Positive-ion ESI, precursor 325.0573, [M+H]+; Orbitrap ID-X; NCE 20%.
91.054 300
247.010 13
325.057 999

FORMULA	C16H12N4S2
DIAGNOSTIC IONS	91.054 = benzyl/tropylium
SMILES	c12cc(-c3csc(NCc4ccccc4)n3)ccc1nsn2
